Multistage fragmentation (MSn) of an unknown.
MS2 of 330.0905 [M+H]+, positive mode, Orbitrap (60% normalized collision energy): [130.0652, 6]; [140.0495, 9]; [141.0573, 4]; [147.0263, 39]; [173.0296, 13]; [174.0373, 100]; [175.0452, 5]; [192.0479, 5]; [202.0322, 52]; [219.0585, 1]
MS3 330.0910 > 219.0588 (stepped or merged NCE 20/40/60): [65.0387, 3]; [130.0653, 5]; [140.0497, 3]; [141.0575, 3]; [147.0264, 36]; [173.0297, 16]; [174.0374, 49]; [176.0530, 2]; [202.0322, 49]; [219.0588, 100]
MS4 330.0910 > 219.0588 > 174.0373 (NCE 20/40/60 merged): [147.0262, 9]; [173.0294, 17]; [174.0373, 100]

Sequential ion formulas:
C16H16N3O3S+ -(C5H5NO2)-> C11H11N2OS+ -(CH3NO)-> C10H8NS+
{"formula": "C16H15N3O3S", "smiles": "Cc1nc(-c2cccs2)ccc1C(=O)NC1CCC(=O)NC1=O"}
